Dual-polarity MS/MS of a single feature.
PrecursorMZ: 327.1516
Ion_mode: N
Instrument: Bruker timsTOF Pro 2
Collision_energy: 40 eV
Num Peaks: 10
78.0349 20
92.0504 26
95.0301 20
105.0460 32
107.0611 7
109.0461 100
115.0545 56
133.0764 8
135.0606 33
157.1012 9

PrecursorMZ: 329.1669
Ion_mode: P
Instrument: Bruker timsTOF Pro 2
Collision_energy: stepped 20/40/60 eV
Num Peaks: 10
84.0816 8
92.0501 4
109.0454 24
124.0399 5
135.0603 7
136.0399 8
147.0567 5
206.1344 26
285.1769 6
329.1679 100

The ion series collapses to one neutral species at 328.1589 from 327.1516 as [M-H]-, 328.1596 from 329.1669 as [M+H]+.
formula: C19H21FN2O2
fragments: from the [M+H]+ precursor, 206.1344 C13H17FN+; 136.0399 C7H6NO2+; 135.0603 C9H8F+; 109.0454 C7H6F+; 84.0816 C5H10N+
smiles: O=C(O)c1cccnc1CN1CCCCC1Cc1ccccc1F
